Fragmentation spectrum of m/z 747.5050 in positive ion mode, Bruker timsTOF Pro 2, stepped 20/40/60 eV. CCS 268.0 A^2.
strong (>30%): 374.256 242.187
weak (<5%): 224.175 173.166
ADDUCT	[2M+H]+
FORMULA	C20H31N5O2
GROUPS	alcohol, tertiary amine, urea, benzene ring, piperazine, imidazole
SMILES	Cc1nc2ccccc2n1CCNC(=O)N1CCN(CC(C)(C)O)C(C)C1
NAME	4-(2-hydroxy-2-methylpropyl)-3-methyl-N-[2-(2-methyl-1H-1,3-benzodiazol-1-yl)ethyl]piperazine-1-carboxamide
